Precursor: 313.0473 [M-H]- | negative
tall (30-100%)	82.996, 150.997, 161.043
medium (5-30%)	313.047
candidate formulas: C16H14N2OS2 (-0.6 ppm), C9H16Cl2N4O4 (-0.9 ppm), C9H11F4N4O2P (-3.2 ppm), C12H14ClF3O4 (+4.2 ppm), C9H11FN8S2 (+4.3 ppm); 41 CHNOPSFCl formulas within 5 ppm
formula: C16H14N2OS2
precursor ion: C16H13N2OS2-
fragments: 82.996 C4H3S-
smiles: Cc1ccc(C)c(-c2csc(NC(=O)c3cccs3)n2)c1
instrument: Orbitrap ID-X
collision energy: NCE 45%
